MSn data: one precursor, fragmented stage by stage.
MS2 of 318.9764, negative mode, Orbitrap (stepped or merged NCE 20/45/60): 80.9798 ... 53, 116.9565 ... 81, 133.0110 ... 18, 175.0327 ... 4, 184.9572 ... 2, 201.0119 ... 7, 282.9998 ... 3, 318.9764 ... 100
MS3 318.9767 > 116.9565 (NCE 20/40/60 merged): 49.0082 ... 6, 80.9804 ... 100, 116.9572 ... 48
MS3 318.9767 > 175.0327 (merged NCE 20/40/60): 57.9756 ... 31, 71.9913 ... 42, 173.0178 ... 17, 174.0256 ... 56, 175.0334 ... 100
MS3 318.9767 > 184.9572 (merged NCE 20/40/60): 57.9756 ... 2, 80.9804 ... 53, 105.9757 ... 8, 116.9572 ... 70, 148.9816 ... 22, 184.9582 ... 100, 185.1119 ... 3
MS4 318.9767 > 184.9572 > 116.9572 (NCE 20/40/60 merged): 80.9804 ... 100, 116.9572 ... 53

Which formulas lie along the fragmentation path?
C14H8ClN2OS2- -(C10H6N2OS)-> C4H2ClS-
Adduct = [M-H]-
Formula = C14H9ClN2OS2
Smiles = O=C(Nc1nc(-c2ccccc2)cs1)c1ccc(Cl)s1
